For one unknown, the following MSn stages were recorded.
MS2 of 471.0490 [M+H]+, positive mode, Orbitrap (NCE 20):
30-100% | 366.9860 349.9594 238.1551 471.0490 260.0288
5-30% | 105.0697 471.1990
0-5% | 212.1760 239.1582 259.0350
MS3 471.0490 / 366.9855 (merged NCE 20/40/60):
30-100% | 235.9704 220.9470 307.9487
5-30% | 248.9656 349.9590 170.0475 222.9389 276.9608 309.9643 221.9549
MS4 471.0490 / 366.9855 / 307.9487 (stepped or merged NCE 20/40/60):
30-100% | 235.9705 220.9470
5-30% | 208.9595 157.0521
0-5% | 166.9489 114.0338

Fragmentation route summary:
C21H20BrN4O2S+, minus C8H8 gives C13H12BrN4O2S+, minus C2H5NO gives C11H7BrN3OS+
FORMULA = C21H19BrN4O2S
SMILES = n1(C)c(SCC(=O)NC(C)c2ccccc2)nnc1-c1cc2cc(Br)ccc2o1
